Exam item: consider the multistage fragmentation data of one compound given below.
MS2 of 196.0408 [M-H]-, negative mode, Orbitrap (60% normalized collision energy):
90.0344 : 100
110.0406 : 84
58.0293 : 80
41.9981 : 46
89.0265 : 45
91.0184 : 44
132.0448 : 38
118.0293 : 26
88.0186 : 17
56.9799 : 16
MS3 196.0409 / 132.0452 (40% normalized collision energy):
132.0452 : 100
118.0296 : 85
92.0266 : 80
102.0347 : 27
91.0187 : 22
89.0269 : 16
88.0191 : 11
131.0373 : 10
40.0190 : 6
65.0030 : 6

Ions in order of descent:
C9H7FNO3-, minus CHFO2 gives C8H6NO-
{"formula": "C9H8FNO3", "name": "3-acetamido-4-fluorobenzoic acid", "smiles": "CC(=O)Nc1cc(C(=O)O)ccc1F"}
